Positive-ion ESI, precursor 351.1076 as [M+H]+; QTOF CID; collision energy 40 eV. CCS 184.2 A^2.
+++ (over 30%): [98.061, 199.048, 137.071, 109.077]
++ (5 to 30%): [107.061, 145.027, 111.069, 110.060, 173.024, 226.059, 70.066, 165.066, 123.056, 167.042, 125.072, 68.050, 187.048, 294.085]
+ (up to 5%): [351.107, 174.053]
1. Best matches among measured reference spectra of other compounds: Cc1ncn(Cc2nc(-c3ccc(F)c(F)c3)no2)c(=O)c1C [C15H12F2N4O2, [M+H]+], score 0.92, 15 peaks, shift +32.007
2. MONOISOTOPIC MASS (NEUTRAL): 350.0991
3. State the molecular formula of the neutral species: C16H13F3N4O2
4. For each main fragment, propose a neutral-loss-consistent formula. 199.048 C9H6F3N2+, 187.048 C8H6F3N2+, 145.027 C7H4F3+, 137.071 C7H9N2O+, 123.056 C6H7N2O+, 109.077 C6H9N2+, 107.061 C6H7N2+
5. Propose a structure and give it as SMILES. Cc1ncn(Cc2nc(-c3cccc(C(F)(F)F)c3)no2)c(=O)c1C
